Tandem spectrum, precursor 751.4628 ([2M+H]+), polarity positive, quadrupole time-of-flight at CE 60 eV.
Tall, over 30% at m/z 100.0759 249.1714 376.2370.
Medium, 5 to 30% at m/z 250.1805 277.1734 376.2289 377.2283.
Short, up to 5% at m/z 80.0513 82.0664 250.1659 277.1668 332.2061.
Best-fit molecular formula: C19H29N5O3
Fragment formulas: 277.1668 C14H21N4O2+; 249.1714 C13H21N4O+; 100.0759 C5H10NO+; 82.0664 C5H8N+; 80.0513 C5H6N+
Functional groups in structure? amide; secondary amine; piperidine; morpholine; pyrimidine
Inferred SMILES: CC1OCCNC1C(=O)N1CCC(c2nccc(N3CCOCC3)n2)CC1
